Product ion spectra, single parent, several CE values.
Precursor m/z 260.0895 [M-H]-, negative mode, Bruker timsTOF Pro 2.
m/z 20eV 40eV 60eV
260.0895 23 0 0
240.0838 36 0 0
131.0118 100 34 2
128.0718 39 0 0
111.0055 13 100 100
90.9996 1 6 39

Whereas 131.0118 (C6H2F3-) is the most intense fragment under gentle conditions, 111.0055 (C6HF2-) prevails under harsh ones.
formula: C12H14F3NO2
smiles: CCC(C)(CO)NC(=O)c1cc(F)c(F)cc1F
